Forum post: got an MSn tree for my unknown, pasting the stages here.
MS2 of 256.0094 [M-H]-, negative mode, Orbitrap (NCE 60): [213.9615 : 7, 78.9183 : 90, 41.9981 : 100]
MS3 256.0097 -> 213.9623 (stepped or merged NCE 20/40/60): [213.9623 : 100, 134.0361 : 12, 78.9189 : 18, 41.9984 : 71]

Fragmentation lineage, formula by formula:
C9H11BrN3O- -(C3H6)-> C6H5BrN3O-
{"formula": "C9H12BrN3O", "smiles": "Cc1[nH]nc(C(=O)N2CC(C)C2)c1Br"}
